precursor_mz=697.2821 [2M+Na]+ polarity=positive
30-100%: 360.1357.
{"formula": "C16H23N3O3S", "instrument": "Bruker timsTOF Pro 2", "collision_energy": "20 eV", "ccs": "259.3"}
